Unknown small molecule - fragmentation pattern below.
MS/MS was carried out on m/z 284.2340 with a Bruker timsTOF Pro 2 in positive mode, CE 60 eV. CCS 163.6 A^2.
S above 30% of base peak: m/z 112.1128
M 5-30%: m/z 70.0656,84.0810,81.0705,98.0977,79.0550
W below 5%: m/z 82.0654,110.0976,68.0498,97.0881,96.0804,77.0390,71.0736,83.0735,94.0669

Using [M+H]+, the arithmetic 284.2340 - 1.0073 gives 283.2267 Da for M.
We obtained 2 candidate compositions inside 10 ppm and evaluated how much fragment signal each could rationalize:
C15H29N3O2 +2.6 ppm, 99%
C8H26FN9O +8.1 ppm, 4%
best_formula=C15H29N3O2 ppm_error=+2.6 rdbe=3
Main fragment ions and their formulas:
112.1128 C7H14N+, loss of C8H16N2O2
98.0977 C6H12N+, loss of C9H18N2O2
84.0810 C5H10N+, loss of C10H20N2O2; tetrahydropyridinium (piperidine type)
81.0705 C6H9+, loss of C9H21N3O2
70.0656 C4H8N+, loss of C11H22N2O2
Observed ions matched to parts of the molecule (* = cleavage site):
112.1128 *CC1CCCCN1C
98.0977 *C1CCCCN1C
70.0656 *CCCN(*)C
Confirmed: C(=O)(N1CCN(CC2CCCCN2C)CC1)C(C)(C)O (C15H29N3O2).
